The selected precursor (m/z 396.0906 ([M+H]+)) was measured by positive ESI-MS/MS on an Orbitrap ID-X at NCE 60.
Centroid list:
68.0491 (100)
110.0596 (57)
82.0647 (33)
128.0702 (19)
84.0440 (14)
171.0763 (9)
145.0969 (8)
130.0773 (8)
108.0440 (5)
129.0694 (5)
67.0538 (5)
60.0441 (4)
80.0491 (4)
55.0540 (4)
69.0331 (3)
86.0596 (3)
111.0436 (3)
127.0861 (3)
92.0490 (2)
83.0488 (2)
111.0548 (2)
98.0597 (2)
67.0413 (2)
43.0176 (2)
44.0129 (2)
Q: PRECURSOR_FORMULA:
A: C17H23BrN3O3+
Q: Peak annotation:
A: 128.0702 C6H10NO2+, 110.0596 C6H8NO+, 84.0440 C4H6NO+, 82.0647 C5H8N+, 68.0491 C4H6N+
Q: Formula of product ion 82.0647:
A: C5H8N+
Q: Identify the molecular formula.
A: C17H22BrN3O3
Q: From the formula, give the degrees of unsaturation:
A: 8
Q: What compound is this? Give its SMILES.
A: NC(=O)CC1CN(C(=O)NCC2(c3cccc(Br)c3)CC2)CC1O
